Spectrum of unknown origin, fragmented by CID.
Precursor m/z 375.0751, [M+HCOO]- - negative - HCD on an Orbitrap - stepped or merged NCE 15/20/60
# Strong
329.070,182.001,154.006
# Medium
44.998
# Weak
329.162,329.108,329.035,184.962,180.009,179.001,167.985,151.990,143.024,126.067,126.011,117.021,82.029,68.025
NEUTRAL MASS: 330.0771
FRAGMENTS: 329.070 C17H14ClN2O3-, 182.001 C8H5ClNO2-
NEUTRAL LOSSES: CH2O2 (formic acid from the adduct) to 329.070
FORMULA: C17H15ClN2O3
RDBE: 11
GROUPS: amide, benzene ring, aryl chloride
SMILES: CC(NC(=O)Cn1c(=O)oc2ccc(Cl)cc21)c1ccccc1
